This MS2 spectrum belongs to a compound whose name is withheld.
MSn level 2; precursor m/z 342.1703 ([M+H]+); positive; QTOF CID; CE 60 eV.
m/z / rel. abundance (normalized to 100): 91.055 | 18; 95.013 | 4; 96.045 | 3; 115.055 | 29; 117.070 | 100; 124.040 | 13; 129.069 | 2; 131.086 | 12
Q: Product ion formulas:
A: 117.070 C9H9+; 115.055 C9H7+; 91.055 C7H7+
Q: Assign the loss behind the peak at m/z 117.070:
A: C11H15NO4
Q: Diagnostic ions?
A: 91.055 = benzyl/tropylium
Q: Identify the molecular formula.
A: C20H23NO4
Q: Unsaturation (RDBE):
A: 10
Q: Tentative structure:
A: O=C(O)Cc1occc1C(=O)NC1c2ccccc2CCC1C(C)C
